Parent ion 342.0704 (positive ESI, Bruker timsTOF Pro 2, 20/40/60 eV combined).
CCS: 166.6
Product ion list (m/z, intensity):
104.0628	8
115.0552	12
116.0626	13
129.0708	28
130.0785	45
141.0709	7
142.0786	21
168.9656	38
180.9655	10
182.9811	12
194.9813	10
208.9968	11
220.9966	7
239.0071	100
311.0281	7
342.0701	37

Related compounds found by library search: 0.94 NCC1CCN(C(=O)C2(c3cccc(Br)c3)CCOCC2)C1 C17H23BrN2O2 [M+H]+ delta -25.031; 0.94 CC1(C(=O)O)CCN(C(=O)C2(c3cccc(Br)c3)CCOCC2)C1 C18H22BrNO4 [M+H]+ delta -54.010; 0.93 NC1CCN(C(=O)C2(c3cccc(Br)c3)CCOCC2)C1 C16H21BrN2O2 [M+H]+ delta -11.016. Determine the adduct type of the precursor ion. [M+H]+. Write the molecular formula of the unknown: C15H20BrNO3. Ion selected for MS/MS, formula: C15H21BrNO3+. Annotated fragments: 239.0071 C11H12BrO+; 208.9968 C10H10Br+; 194.9813 C9H8Br+; 182.9811 C8H8Br+; 168.9656 C7H6Br+; 142.0786 C11H10+; 130.0785 C10H10+; 129.0708 C10H9+. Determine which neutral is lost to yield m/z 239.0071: C4H9NO2. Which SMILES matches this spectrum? CN(CCO)C(=O)C1(c2cccc(Br)c2)CCOCC1. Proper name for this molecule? 4-(3-bromophenyl)-N-(2-hydroxyethyl)-N-methyloxane-4-carboxamide.
